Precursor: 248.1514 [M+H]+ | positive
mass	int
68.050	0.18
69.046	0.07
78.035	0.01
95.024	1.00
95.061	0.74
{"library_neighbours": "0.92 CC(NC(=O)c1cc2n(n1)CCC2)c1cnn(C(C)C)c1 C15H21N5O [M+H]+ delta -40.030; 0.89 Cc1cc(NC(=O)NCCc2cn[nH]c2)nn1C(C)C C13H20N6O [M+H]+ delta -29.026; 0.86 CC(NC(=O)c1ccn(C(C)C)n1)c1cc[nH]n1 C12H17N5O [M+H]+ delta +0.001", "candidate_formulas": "C9H18FN5O2 (-1.3 ppm), C12H17N5O (+3.3 ppm), C10H22N3O2P (-3.4 ppm), C11H22ClN3O (-4.1 ppm), C12H25NS2 (+5.2 ppm); 7 CHNOPSFCl formulas within 10 ppm", "formula": "C12H17N5O", "precursor_ion": "C12H18N5O+", "fragments": "95.061 C5H7N2+, 95.024 C4H3N2O+, 69.046 C3H5N2+", "smiles": "CC(NC(=O)c1ccnn1C(C)C)c1cn[nH]c1", "instrument": "Bruker timsTOF Pro 2", "collision_energy": "60 eV"}
